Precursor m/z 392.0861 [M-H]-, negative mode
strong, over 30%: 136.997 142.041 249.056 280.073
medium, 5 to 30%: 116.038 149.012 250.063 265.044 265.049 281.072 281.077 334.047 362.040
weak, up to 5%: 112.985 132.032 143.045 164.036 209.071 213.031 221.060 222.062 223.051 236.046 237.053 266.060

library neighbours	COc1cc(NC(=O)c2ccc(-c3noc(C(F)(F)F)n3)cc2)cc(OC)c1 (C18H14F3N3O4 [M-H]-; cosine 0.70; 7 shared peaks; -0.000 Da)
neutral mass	393.0936
candidate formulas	C18H14F3N3O4 (-0.7 ppm), C9H22ClFN7O3PS (+4.8 ppm), C13H15N9O4S (-8.6 ppm); 168 CHNOPSFCl formulas within 10 ppm
formula	C18H14F3N3O4
fragments	362.040 C16H7F3N3O4-, 334.047 C15H7F3N3O3-, 280.073 C15H10N3O3-, 142.041 C8H4N3-, 136.997 C3F3N2O-
rdbe	12
smiles	COc1ccc(NC(=O)c2ccc(-c3noc(C(F)(F)F)n3)cc2)c(OC)c1
name	N-(2,4-dimethoxyphenyl)-4-[5-(trifluoromethyl)-1,2,4-oxadiazol-3-yl]benzamide
instrument	Bruker timsTOF Pro 2
collision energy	40 eV
ccs	193.6
